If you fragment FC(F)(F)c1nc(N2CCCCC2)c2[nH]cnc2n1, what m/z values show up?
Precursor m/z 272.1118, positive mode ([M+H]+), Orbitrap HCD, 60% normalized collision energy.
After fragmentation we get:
56.0494 (rel. 12), 69.0697 (rel. 8), 84.0806 (rel. 100), 119.0351 (rel. 62), 169.0322 (rel. 21), 205.0886 (rel. 12), 214.0538 (rel. 8), 272.1122 (rel. 7)
